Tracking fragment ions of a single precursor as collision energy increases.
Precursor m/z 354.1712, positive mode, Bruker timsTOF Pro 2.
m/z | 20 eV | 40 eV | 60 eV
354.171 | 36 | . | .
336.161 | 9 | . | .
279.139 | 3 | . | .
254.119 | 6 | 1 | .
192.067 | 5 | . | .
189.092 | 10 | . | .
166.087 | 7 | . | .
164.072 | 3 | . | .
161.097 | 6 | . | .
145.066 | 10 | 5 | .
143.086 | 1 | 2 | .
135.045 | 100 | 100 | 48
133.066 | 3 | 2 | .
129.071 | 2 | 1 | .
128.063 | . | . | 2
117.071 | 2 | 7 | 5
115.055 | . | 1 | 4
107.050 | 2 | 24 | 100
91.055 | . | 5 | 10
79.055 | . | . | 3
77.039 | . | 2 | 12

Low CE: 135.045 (C8H7O2+) most intense. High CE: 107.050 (C7H7O+) most intense.
Anyone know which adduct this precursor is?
[M+H]+
Which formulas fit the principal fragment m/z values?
189.092 C12H13O2+; 145.066 C10H9O+; 135.045 C8H7O2+; 107.050 C7H7O+; 77.039 C6H5+
Predicted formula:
C21H23NO4
Predicted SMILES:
CN(Cc1ccc(C(=O)O)cc1)C(=O)C1CCCOC1c1ccccc1
